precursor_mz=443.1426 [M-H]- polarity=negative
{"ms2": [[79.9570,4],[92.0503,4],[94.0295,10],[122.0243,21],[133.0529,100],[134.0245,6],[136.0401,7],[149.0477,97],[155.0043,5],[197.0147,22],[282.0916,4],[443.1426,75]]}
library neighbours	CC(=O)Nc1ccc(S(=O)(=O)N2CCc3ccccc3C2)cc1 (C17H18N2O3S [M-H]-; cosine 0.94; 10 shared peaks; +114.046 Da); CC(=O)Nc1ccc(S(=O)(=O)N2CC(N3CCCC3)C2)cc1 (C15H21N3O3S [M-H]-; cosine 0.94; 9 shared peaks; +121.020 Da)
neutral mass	444.1501
formula	C18H28N4O5S2
precursor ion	C18H27N4O5S2-
fragments	282.0916 C12H16N3O3S-; 92.0503 C6H6N-; 79.9570 O3S-
smiles	CC(=O)Nc1ccc(S(=O)(=O)N2CCN(S(=O)(=O)N3CCCCCC3)CC2)cc1
instrument	Orbitrap ID-X
collision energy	NCE 20/60 merged
